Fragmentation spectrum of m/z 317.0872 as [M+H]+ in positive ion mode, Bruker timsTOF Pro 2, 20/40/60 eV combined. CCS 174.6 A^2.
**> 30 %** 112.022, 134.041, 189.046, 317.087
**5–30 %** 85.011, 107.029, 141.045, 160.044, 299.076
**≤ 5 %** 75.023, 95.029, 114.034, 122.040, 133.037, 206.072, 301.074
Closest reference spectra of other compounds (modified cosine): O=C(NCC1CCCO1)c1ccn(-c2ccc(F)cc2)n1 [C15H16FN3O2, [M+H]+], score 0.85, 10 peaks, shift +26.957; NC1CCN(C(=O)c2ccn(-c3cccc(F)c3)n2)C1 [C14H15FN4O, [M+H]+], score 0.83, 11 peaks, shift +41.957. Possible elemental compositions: C15H13FN4OS (+1.6 ppm), C14H17FO5S (+5.9 ppm), C8H14F2N4O7 (-9.9 ppm); 66 CHNOPSFCl formulas within 10 ppm. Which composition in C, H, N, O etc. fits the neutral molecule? C15H13FN4OS. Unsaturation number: 11. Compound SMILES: O=C(NCCc1cscn1)c1ccn(-c2ccccc2F)n1.
